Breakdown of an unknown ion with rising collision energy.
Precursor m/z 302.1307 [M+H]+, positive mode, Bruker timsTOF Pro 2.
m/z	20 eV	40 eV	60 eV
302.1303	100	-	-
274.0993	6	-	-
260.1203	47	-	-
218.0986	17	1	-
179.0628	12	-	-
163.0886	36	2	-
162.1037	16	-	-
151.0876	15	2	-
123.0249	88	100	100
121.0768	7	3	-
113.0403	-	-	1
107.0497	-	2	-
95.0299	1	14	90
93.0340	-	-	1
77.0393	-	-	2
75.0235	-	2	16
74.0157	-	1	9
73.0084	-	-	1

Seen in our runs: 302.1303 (C16H17FN3O2+) tops the low-energy scan, 123.0249 (C7H4FO+) tops the high-energy scan.
Formula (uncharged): C16H16FN3O2
What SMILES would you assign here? Cc1nnc(C23CCC2CCN3C(=O)c2ccccc2F)o1
